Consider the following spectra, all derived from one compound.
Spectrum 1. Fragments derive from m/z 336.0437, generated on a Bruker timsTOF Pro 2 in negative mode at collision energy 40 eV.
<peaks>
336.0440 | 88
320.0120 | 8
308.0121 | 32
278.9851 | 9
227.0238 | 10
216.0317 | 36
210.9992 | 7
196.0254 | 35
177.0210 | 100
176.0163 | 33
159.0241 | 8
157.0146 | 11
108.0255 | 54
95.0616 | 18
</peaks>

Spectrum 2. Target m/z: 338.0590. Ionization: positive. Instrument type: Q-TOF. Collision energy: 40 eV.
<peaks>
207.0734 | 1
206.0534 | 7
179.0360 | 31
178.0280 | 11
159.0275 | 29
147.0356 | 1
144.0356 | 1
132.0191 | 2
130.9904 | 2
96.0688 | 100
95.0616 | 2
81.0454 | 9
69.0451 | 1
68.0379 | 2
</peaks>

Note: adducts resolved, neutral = 337.0510 from 336.0437 as [M-H]-; 337.0517 from 338.0590 as [M+H]+.
Formula: C12H11F4N3O2S
Fragments: from the [M+H]+ precursor, 178.0280 C7H4F4N+; 96.0688 C5H8N2+
Smiles: CCn1cc(S(=O)(=O)Nc2ccc(F)cc2C(F)(F)F)cn1
